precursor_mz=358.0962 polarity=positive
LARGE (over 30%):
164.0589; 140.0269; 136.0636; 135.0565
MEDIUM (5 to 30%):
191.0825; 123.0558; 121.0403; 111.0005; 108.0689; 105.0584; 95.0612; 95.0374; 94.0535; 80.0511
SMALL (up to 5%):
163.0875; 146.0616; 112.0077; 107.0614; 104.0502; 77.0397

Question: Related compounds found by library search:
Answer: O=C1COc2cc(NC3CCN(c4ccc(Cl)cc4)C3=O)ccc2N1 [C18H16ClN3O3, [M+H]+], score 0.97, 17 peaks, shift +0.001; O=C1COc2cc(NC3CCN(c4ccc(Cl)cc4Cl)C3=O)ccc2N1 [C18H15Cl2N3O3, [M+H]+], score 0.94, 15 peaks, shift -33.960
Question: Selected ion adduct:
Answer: [M+H]+
Question: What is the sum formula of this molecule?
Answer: C18H16ClN3O3
Question: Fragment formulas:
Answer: 140.0269 C7H7ClN+, 94.0535 C5H6N2+, 80.0511 C5H6N+
Question: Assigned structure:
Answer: O=C1COc2cc(NC3CCN(c4cccc(Cl)c4)C3=O)ccc2N1
Question: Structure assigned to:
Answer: 7-{[1-(3-chlorophenyl)-2-oxopyrrolidin-3-yl]amino}-3,4-dihydro-2H-1,4-benzoxazin-3-one
Question: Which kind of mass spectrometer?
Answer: Bruker timsTOF Pro 2
Question: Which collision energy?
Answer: 60 eV
Question: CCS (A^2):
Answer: 191.8
